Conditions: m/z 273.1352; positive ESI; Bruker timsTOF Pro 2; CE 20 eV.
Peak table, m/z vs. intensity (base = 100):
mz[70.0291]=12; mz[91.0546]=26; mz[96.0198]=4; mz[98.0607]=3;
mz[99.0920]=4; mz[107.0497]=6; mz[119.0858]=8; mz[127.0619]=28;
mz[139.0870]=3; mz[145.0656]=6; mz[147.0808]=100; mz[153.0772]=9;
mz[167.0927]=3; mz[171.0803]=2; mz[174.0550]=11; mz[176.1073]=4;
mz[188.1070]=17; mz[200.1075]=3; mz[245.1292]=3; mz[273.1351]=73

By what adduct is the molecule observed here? [M+H]+. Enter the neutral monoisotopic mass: 272.1273. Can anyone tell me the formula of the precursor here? C14H17N4O2+. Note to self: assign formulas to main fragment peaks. 147.0808 C10H11O+, 127.0619 C4H7N4O+, 91.0546 C7H7+. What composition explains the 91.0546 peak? C7H7+. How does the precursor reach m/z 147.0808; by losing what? C4H6N4O. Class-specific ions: 91.0546 = benzyl/tropylium. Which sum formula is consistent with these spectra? C14H16N4O2. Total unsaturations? 9. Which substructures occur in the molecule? amide; benzene ring. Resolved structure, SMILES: c1cccc2c1CC(C(C)N(C)C(=O)c1c[nH]nn1)O2.
